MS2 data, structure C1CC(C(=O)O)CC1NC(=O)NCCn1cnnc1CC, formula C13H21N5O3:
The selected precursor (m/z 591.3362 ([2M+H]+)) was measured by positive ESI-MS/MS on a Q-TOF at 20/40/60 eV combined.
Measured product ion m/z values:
  87.056=6
  181.097=14
  199.108=100
  296.173=91
Ion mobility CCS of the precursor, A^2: 225.7
